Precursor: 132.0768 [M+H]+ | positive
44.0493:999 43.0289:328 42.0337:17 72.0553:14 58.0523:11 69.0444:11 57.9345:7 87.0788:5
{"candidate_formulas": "C4H9N3O2 (+0.4 ppm)", "formula": "C4H9N3O2", "fragments": "44.0493 C2H6N+; 43.0289 CH3N2+", "smiles": "CN(CC(=O)O)C(=N)N", "name": "creatine", "instrument": "Orbitrap ID-X", "collision_energy": "NCE 60"}
